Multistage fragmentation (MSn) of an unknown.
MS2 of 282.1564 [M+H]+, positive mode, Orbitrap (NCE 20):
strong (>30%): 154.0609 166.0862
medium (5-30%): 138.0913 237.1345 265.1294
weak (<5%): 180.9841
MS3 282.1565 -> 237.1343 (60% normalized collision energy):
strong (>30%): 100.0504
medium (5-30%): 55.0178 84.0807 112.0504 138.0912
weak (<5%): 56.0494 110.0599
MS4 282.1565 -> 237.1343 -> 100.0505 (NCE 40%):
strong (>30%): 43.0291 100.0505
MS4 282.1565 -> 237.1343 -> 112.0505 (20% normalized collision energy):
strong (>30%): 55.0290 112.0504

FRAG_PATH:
C12H20N5O3+ -(CH3NO)-> C11H17N4O2+ -(C8H11NO)-> C3H6N3O+
C12H20N5O3+ -(CH3NO)-> C11H17N4O2+ -(C7H11NO)-> C4H6N3O+
1. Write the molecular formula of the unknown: C12H19N5O3
2. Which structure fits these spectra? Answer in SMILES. Cn1cnn(CCC(=O)N2CCCCC2C(N)=O)c1=O
3. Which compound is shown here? 1-[3-(4-methyl-5-oxo-4,5-dihydro-1H-1,2,4-triazol-1-yl)propanoyl]piperidine-2-carboxamide
